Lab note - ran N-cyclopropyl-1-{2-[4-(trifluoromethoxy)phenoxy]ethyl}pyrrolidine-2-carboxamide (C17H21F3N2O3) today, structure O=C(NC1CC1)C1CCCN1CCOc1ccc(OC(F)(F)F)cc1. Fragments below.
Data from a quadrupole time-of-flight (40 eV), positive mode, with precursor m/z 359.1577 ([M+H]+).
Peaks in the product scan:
Strong, above 30% of base peak: 274.1055
Medium, 5-30%: 97.0890; 96.0811
Weak, below 5%: 205.0477; 82.0657
